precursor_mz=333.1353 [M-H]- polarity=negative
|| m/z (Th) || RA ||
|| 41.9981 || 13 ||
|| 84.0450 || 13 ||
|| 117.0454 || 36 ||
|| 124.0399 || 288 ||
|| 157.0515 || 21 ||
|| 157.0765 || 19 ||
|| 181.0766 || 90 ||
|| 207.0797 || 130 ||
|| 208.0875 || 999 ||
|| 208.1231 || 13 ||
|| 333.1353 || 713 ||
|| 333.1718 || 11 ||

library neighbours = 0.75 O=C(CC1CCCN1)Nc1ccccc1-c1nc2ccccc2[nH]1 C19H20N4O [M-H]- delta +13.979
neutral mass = 334.1430
candidate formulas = C9H16F2N10O2 (0.0 ppm), C16H22ClF3N2 (+0.6 ppm), C19H18N4O2 (-1.2 ppm), C16H27FO2S2 (-3.2 ppm); 29 CHNOPSFCl formulas within 5 ppm
formula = C19H18N4O2
fragments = 208.0875 C13H10N3-; 207.0797 C13H9N3-; 124.0399 C6H6NO2-; 117.0454 C7H5N2-
rdbe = 13
smiles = O=C(CNC(=O)C1CC1)Nc1ccc(-n2cnc3ccccc32)cc1
instrument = Orbitrap ID-X
collision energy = merged NCE 20/30/60
